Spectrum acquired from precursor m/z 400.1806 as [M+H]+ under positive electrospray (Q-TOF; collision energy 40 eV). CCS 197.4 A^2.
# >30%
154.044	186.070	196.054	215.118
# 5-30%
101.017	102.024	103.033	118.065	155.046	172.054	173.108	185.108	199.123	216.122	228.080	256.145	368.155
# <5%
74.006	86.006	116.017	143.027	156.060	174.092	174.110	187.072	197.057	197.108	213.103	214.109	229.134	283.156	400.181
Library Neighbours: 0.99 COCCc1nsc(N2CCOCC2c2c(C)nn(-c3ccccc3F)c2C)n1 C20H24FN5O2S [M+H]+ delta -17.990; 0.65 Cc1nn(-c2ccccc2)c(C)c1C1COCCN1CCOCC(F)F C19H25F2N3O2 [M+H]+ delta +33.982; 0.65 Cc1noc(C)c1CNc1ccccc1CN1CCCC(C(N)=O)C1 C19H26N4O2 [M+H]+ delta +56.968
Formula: C20H25N5O2S
Fragments: 228.080 C9H14N3O2S+; 215.118 C13H15N2O+; 196.054 C8H10N3OS+; 186.070 C7H12N3OS+; 185.108 C12H13N2+; 173.108 C11H13N2+; 154.044 C6H8N3S+; 101.017 C3H5N2S+
Groups: methoxy; benzene ring; morpholine; pyrazole
Smiles: COCCc1nsc(N2CCOCC2c2c(C)nn(-c3ccccc3)c2C)n1
